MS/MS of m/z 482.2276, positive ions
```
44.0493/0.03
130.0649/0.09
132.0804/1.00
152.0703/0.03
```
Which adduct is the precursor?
[M+H]+
Determine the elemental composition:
C26H31N3O6
To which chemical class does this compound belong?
Organic acids and derivatives > Carboxylic acids and derivatives > Amino acids, peptides, and analogues
Structure, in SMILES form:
CC(NC(=O)C1Cc2ccccc2CN1C(=O)OC(C)(C)C)C(=O)Nc1ccc2c(c1)OCCO2
Instrument:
Orbitrap ID-X
Energy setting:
60% (normalized)
